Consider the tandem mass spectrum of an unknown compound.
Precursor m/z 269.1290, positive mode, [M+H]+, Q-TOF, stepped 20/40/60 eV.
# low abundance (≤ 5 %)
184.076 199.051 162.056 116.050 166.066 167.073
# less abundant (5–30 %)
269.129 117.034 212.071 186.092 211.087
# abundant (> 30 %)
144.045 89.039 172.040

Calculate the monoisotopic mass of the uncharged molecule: 268.1212. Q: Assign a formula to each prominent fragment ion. 212.071 C13H10NO2+; 211.087 C13H11N2O+; 172.040 C10H6NO2+; 144.045 C9H6NO+. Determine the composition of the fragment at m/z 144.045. C9H6NO+. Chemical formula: C16H16N2O2. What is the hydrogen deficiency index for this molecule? 10. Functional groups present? amide, benzene ring, pyridine. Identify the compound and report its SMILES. C=CCN(CC=C)C(=O)c1cc2ccccc2c(=O)[nH]1.
